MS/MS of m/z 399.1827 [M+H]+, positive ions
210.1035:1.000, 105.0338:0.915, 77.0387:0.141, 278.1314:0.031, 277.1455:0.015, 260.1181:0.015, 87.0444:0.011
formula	C24H22N4O2
diagnostic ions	105.0338 = benzoyl; 77.0387 = phenyl
groups	amide; benzene ring; imidazole
smiles	O=C(CCCNC(=O)c1ccccc1)Nc1ccccc1-c1nc2ccccc2[nH]1
instrument	Bruker timsTOF Pro 2
collision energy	40 eV
ccs	194.5
